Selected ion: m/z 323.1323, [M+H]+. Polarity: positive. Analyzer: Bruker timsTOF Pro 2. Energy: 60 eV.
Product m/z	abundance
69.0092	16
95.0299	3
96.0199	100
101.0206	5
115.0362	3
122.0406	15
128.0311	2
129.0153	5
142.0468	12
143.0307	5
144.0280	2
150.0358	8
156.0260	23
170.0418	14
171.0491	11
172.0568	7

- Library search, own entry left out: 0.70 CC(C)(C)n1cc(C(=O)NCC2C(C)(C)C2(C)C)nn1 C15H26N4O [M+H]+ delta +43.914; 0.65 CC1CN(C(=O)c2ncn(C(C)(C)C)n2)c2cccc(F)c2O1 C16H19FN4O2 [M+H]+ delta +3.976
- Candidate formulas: C12H17F3N4O3 (-0.8 ppm), C7H18ClF3N8O (+1.9 ppm), C15H16F2N4O2 (+2.8 ppm); 50 CHNOPSFCl formulas within 10 ppm
- Elemental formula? C15H16F2N4O2
- Determine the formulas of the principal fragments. 172.0568 C8H8F2NO+; 170.0418 C8H6F2NO+; 156.0260 C7H4F2NO+; 143.0307 C7H5F2O+; 142.0468 C7H6F2N+; 129.0153 C6H3F2O+; 122.0406 C7H5FN+; 101.0206 C5H3F2+
- In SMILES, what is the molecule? CC(C)(C)n1cnc(C(=O)N2CCOc3c2ccc(F)c3F)n1
